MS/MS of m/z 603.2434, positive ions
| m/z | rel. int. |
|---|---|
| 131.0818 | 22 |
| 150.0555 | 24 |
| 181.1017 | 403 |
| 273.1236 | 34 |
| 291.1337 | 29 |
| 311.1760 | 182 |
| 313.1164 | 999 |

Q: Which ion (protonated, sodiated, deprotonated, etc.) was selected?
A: [2M+Na]+
Q: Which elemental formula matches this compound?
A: C15H18N2O4
Q: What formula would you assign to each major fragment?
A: 313.1164 C15H18N2NaO4+; 273.1236 C15H17N2O3+
Q: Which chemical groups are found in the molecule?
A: carboxylic acid; amide
Q: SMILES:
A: O=C(NC1CC1C1CC1C(=O)O)c1coc(C2CCC2)n1
Q: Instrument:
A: Bruker timsTOF Pro 2
Q: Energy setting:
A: 20/40/60 eV combined
Q: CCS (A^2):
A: 248.1
